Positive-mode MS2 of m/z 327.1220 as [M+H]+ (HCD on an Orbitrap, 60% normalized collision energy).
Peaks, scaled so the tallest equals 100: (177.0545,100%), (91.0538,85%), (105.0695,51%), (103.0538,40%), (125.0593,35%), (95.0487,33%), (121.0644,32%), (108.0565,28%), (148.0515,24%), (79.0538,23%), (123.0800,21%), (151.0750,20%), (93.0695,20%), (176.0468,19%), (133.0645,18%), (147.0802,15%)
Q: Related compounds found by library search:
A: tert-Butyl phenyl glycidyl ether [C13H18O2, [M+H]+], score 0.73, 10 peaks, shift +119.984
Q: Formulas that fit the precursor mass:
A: C14H27ClO2S2 (+1.9 ppm), C19H18O5 (-2.1 ppm), C12H23FN2O3S2 (+4.0 ppm); 30 CHNOPSFCl formulas within 5 ppm
Q: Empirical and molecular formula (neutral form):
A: C19H18O5
Q: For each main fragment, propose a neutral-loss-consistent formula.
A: 177.0545 C10H9O3+, 125.0593 C7H9O2+, 121.0644 C8H9O+, 108.0565 C7H8O+, 105.0695 C8H9+, 103.0538 C8H7+, 95.0487 C6H7O+, 91.0538 C7H7+
Q: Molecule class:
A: Phenylpropanoids and polyketides / Coumarins and derivatives
Q: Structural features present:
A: methoxy, benzene ring
Q: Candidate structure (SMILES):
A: O(CCOc1cccc(OC)c1)c1ccc2c(C)cc(=O)oc2c1
